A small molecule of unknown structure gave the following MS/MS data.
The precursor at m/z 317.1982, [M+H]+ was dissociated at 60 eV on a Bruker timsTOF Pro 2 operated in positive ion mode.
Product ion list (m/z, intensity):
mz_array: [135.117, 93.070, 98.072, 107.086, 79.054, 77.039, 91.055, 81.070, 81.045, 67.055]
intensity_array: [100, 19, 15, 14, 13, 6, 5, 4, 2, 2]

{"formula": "C17H24N4O2", "smiles": "Cn1ccc(NC(=O)CNC(=O)C23CC4CC(CC(C4)C2)C3)n1"}
